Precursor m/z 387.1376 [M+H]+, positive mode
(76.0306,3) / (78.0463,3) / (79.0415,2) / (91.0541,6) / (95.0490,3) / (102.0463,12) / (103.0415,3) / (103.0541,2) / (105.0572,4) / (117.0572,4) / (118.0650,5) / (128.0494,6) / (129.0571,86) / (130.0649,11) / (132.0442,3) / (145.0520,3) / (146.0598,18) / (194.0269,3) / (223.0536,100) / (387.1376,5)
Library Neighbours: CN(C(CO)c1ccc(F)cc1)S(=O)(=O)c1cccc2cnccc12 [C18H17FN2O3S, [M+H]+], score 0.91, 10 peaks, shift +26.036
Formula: C20H22N2O4S
Smiles: CCOc1ccc(C(CO)N(C)S(=O)(=O)c2cccc3cnccc23)cc1
Instrument: Orbitrap ID-X, MSn scans merged into one pseudo-MS2
Collision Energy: NCE 20/30/40/60 merged
